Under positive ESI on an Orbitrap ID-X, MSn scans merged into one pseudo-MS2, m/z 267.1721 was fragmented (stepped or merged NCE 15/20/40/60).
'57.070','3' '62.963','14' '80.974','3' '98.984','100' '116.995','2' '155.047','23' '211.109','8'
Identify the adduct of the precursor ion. [M+H]+. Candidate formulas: C13H27ClO3 (-0.2 ppm), C12H27O4P (+0.5 ppm), C11H23FN2O4 (+2.4 ppm), C14H22F4 (-3.5 ppm); 6 CHNOPSFCl formulas within 5 ppm. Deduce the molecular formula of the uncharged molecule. C12H27O4P. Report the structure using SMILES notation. CCCCOP(=O)(OCCCC)OCCCC. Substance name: Tributyl phosphate.
